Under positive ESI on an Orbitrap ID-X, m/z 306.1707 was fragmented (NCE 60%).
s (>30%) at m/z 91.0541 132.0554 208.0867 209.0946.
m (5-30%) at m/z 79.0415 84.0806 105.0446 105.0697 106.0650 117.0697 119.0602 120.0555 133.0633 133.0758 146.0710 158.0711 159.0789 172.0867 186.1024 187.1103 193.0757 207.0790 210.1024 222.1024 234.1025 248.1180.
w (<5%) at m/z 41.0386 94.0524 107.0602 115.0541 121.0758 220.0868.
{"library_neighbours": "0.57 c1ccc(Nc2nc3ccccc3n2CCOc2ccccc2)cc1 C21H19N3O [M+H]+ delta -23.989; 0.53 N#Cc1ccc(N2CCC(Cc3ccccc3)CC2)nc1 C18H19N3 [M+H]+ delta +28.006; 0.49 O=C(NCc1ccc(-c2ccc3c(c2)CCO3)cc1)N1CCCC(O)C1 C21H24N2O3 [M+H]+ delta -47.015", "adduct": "[M+H]+", "formula": "C18H19N5", "precursor_ion": "C18H20N5+", "diagnostic_ions": "84.0806 = tetrahydropyridinium (piperidine type)", "groups": "benzene ring; pyridine; piperidine", "smiles": "C1CCCN(c2cccc(-n3cc(-c4ccccc4)nn3)n2)C1"}
